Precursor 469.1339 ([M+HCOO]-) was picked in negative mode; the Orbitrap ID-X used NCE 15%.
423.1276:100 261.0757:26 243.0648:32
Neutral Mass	424.1369
Formula	C20H24O10
Class	Phenylpropanoids and polyketides > Coumarins and derivatives > Furanocoumarins
Groups	alcohol; glycoside; benzene ring
Smiles	CC(C)(O)C1Oc2cc3oc(=O)ccc3cc2C1OC1OC(CO)C(O)C(O)C1O
